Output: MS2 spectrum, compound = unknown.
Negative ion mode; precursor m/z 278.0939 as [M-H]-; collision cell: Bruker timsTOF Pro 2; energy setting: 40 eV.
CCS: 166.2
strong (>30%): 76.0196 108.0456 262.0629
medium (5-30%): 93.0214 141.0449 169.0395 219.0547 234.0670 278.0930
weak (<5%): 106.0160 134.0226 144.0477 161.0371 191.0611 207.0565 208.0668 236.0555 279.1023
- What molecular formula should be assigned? C16H13N3O2
- Resolved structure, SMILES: c1(NC(=O)c2ccc(OC)nc2)cncc2ccccc12
